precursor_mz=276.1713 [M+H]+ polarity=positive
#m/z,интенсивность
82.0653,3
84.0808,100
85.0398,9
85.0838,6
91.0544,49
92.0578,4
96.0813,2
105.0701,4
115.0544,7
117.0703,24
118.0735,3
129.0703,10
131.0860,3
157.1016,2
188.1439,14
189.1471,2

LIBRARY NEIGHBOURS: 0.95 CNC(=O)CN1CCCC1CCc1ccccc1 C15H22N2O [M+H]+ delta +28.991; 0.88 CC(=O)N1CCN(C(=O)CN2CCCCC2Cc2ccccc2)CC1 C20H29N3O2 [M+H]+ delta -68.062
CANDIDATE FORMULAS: C15H21N3O2 (+2.3 ppm), C10H22ClN7 (+5.5 ppm), C10H21F4N3O (+7.1 ppm); 9 CHNOPSFCl formulas within 10 ppm
FORMULA: C15H21N3O2
GROUPS: amide; imide; tertiary amine; urea; benzene ring; pyrrolidine
SMILES: N1(CC(=O)NC(N)=O)CCCC1CCc1ccccc1
INSTRUMENT: Bruker timsTOF Pro 2
COLLISION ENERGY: 40 eV
CCS: 162.6
